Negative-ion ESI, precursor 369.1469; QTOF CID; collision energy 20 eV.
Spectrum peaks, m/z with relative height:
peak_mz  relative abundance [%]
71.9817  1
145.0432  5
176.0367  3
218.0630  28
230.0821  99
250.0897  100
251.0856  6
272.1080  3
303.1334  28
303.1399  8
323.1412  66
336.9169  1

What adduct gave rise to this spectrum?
[M+HCOO]-
List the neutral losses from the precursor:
CH2O2 (formic acid from the adduct) to 323.1412
Predicted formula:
C16H21FN2O4
Output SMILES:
CNC(=O)CC1(O)CCCN(C(=O)c2c(F)cccc2OC)C1
